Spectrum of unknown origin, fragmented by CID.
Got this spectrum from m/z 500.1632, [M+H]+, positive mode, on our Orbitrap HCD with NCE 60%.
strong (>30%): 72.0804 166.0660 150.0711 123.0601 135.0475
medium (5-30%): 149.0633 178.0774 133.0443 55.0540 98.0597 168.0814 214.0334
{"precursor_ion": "C23H26F4N3O3S+", "formula": "C23H25F4N3O3S", "rdbe": "11", "class": "Organic acids and derivatives > Carboxylic acids and derivatives > Amino acids, peptides, and analogues", "smiles": "O=C(C(Cc1cccc(C(F)(F)F)c1)NS(=O)(=O)c1cc(F)c2c(c1)CCNC2)N1CCCC1", "name": "PFI-2"}
